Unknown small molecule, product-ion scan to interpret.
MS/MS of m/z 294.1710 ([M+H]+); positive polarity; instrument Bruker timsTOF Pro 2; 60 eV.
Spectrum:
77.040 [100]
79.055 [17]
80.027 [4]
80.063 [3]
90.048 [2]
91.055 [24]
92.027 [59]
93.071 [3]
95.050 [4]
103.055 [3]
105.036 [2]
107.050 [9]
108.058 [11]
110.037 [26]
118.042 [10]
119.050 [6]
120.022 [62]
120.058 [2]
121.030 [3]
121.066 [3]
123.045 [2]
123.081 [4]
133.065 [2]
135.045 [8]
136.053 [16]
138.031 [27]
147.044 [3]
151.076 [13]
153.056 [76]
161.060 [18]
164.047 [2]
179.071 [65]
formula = C16H23NO4
smiles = COc1cc(CNC2CCCCC2O)cc2c1OCCO2
